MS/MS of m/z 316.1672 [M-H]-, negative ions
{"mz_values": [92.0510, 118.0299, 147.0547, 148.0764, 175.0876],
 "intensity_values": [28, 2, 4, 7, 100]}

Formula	C17H23N3O3
Fragments	175.0876 C10H11N2O-; 148.0764 C9H10NO-; 147.0547 C8H7N2O-; 92.0510 C6H6N-
Smiles	O=C(CN1CCCC(O)C1)Nc1cccc(C(=O)NC2CC2)c1
Instrument	Bruker timsTOF Pro 2
Collision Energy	40 eV
Ccs	184.1
